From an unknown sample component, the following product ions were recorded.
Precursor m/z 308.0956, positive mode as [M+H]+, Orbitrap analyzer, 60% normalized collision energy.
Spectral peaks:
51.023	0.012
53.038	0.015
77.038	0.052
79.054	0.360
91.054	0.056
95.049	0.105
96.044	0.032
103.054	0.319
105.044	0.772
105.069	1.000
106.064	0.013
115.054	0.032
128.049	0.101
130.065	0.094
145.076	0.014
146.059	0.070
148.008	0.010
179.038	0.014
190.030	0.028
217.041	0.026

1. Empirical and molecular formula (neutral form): C16H13N5S
2. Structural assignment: c1(CCc2nn3c(-c4ccccn4)nnc3s2)ccccc1
